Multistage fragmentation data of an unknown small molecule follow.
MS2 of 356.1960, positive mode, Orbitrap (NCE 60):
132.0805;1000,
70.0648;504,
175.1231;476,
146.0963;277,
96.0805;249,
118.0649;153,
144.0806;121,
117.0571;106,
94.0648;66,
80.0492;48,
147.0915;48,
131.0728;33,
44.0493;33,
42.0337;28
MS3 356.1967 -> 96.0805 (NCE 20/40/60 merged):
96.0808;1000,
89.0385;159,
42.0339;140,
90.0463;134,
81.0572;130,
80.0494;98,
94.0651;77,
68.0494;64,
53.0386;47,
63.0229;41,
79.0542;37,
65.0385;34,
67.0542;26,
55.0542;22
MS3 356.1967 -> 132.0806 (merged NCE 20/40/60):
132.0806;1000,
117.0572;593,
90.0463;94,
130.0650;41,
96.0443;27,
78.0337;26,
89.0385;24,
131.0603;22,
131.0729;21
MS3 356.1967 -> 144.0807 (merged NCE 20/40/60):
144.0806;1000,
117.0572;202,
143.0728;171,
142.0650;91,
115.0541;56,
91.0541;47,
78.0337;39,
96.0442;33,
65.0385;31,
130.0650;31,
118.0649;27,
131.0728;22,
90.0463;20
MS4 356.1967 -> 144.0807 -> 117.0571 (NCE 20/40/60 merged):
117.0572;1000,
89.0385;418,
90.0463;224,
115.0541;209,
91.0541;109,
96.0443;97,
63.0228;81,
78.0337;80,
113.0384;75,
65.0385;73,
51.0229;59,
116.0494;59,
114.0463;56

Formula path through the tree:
C20H26N3O3+ -(C14H16N2O3)-> C6H10N+
C20H26N3O3+ -(C11H16N2O3)-> C9H10N+
C20H26N3O3+ -(C10H16N2O3)-> C10H10N+ -(C2H3)-> C8H7N+
Question: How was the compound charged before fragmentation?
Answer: [M+H]+
Question: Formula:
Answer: C20H25N3O3
Question: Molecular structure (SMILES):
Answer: COc1ccc(NC(=O)CN2CCC(c3ccccn3)CC2)cc1OC
